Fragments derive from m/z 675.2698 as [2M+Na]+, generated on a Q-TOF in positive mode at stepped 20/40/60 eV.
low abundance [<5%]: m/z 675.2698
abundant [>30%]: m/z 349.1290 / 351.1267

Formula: C16H23ClN2O3
